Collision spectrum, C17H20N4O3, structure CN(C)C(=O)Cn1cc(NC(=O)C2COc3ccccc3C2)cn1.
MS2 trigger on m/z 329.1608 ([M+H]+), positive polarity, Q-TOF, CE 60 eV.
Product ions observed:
Large: 105.0702 [C8H9+]	133.0652 [C9H9O+]. Medium: 77.0390 [C6H5+]	79.0546 [C6H7+]	96.0558 [C4H6N3+]	103.0545 [C8H7+]	107.0495 [C7H7O+]	131.0499 [C9H7O+]	213.0666 [C12H9N2O2+]. Small: 115.0547 [C9H7+]	123.0558 [C6H7N2O+]	150.0666 [C7H8N3O+].
